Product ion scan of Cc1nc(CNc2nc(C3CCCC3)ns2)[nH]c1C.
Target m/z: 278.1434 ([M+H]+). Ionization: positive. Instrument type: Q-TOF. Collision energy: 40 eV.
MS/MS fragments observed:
strong (>30%): 109.076 170.075
medium (5-30%): 75.002 128.053
